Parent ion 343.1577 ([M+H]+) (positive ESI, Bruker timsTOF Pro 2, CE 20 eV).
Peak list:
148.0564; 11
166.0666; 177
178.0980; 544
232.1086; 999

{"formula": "C18H19FN4O2", "smiles": "CCc1nn(CCC(=O)Nc2ccc(F)cc2)c(=O)c(C#N)c1CC"}
